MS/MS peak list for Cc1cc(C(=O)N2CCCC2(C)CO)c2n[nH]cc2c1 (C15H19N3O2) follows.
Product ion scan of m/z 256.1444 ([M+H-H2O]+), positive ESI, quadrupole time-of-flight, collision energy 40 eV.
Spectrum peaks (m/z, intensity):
strong (>30%): 159.056
medium (5-30%): 131.061 104.050
weak (<5%): 233.059 202.130
